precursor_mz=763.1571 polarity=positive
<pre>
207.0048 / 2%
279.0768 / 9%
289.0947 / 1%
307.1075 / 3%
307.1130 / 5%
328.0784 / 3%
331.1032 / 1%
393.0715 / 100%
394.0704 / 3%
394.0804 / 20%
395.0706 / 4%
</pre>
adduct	[2M+Na]+
formula	C18H15ClN4O3
name	N-(7-chloro-2,3-dihydro-1,4-benzodioxin-6-yl)-1-(3-methylphenyl)-1H-1,2,3-triazole-4-carboxamide
smiles	Cc1cccc(-n2cc(C(=O)Nc3cc4c(cc3Cl)OCCO4)nn2)c1
instrument	Bruker timsTOF Pro 2
collision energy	60 eV
ccs	281.8
